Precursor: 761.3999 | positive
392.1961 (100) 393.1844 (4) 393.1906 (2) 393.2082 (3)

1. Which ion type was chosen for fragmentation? [2M+Na]+
2. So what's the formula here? C21H27N3O3
3. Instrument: Bruker timsTOF Pro 2
4. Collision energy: 40 eV
5. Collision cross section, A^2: 284.5
